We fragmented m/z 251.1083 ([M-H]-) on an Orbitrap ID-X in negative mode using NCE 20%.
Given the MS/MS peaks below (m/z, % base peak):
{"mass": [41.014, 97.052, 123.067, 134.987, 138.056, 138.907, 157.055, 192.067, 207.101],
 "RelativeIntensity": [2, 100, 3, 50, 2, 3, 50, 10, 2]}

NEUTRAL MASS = 252.1157
CANDIDATE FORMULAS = C10H16N6S (-0.6 ppm), C9H18ClFN4O (+1.0 ppm), C8H18FN4O2P (+1.7 ppm); 9 CHNOPSFCl formulas within 5 ppm
FORMULA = C10H16N6S
FRAGMENTS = 157.055 C5H9N4S-; 97.052 C3H5N4-
NAME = cimetidine
SMILES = CN=C(NC#N)NCCSCc1nc[nH]c1C
